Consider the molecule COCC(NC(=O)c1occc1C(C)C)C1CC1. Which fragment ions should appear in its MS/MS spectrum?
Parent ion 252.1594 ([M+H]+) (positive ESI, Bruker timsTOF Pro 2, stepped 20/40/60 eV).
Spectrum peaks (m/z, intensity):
65.0396 ... 5, 67.0551 ... 31,
77.0395 ... 8, 79.0550 ... 10,
81.0344 ... 3, 81.0707 ... 11,
91.0549 ... 17, 99.0811 ... 18,
109.0290 ... 18, 109.0654 ... 11,
119.0498 ... 7, 137.0603 ... 84,
154.0868 ... 100, 210.1134 ... 3,
220.1339 ... 26, 252.1601 ... 16
Collision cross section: 161.0
